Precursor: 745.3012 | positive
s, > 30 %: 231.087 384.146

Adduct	[2M+Na]+
Formula	C17H23N5O2S
Fragments	384.146 C17H23N5NaO2S+
Instrument	Bruker timsTOF Pro 2
Collision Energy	60 eV
Ccs	257.4
